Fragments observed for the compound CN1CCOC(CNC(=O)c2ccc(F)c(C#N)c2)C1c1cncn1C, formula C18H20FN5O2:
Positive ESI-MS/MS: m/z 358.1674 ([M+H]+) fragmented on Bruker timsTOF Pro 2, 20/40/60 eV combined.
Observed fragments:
MID (5-30%): 125.072, 148.021, 148.113, 225.160. HIGH (above 30% of base peak): 83.061, 112.077, 205.134, 301.110, 358.168.
